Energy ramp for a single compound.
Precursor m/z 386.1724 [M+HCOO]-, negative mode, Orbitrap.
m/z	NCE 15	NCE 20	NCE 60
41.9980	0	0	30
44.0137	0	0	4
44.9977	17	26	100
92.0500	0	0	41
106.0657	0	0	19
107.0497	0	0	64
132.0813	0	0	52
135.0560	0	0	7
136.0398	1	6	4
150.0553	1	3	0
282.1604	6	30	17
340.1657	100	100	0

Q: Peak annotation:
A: 340.1657 C19H22N3O3-; 282.1604 C17H20N3O-; 132.0813 C9H10N-; 107.0497 C7H7O-; 106.0657 C7H8N-; 92.0500 C6H6N-; 41.9980 CNO-
Q: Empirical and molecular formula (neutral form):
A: C19H23N3O3
Q: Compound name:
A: 6-Methyl-N-[3-(2-m-tolyloxy-acetylamino)-propyl]-nicotinamide
Q: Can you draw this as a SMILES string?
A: Cc1cccc(OCC(=O)NCCCNC(=O)c2ccc(C)nc2)c1
